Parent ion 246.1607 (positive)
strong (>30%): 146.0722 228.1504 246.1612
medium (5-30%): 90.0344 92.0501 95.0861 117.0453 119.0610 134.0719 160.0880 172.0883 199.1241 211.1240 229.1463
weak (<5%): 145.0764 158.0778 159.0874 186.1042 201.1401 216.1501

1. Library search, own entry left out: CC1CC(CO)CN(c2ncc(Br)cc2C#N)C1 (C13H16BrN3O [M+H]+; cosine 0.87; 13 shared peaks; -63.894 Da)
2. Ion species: [M+H]+
3. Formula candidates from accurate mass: C11H20FN3O2 (-2.2 ppm), C14H19N3O (+2.5 ppm), C12H24NO2P (-4.3 ppm), C13H24ClNO (-5.0 ppm), C9H19F4N3 (+7.8 ppm); 6 CHNOPSFCl formulas within 10 ppm
4. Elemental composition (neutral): C14H19N3O
5. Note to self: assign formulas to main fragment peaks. 228.1504 C14H18N3+; 199.1241 C13H15N2+; 160.0880 C9H10N3+; 146.0722 C8H8N3+; 134.0719 C7H8N3+; 119.0610 C7H7N2+; 117.0453 C7H5N2+; 90.0344 C6H4N+
6. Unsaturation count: 7
7. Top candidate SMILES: Cc1ccc(C#N)c(N2CCCCC(CO)C2)n1
8. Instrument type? Bruker timsTOF Pro 2
9. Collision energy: stepped 20/40/60 eV
10. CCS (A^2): 154.9
